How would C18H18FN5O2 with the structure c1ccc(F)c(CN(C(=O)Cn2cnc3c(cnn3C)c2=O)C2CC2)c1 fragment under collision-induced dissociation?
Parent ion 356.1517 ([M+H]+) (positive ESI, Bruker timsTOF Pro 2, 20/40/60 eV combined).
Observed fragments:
108.056:0.07
109.045:0.51
133.051:0.15
135.068:0.10
163.062:0.31
164.069:0.21
191.057:0.09
356.152:1.00
CCS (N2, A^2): 187.7
